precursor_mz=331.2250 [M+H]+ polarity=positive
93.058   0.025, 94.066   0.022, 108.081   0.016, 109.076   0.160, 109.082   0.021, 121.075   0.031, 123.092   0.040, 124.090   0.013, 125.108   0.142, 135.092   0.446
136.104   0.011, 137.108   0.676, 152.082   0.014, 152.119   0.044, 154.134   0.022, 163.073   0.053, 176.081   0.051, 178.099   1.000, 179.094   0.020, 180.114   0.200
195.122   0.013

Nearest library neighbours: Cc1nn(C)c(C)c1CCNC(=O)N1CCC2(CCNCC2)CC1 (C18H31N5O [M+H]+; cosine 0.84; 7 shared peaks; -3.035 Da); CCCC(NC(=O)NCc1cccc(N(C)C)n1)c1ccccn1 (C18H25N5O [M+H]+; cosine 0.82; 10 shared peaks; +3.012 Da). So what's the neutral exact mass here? 330.2168. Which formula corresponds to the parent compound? C17H26N6O. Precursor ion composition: C17H27N6O+. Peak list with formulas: 180.114 C9H14N3O+, 178.099 C9H12N3O+, 137.108 C8H13N2+, 135.092 C8H11N2+, 109.076 C6H9N2+. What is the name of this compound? 1-{[6-(dimethylamino)pyridin-3-yl]methyl}-3-[(1-ethyl-3,5-dimethyl-1H-pyrazol-4-yl)methyl]urea. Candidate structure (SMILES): n1c(C)c(CNC(=O)NCc2ccc(N(C)C)nc2)c(C)n1CC. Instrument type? Bruker timsTOF Pro 2. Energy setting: 40 eV. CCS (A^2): 173.2.
